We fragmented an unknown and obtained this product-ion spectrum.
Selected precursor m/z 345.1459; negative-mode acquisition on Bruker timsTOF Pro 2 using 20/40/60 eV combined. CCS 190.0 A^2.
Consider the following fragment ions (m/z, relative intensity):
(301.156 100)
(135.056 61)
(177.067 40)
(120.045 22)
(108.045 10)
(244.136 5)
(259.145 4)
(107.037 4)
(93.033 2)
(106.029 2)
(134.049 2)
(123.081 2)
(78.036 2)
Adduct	[M-H]-
Formula	C18H22N2O5
Rdbe	9
Smiles	CN1C(=O)COc2ccc(NC(=O)C3(C(=O)O)C(C)(C)C3(C)C)cc21
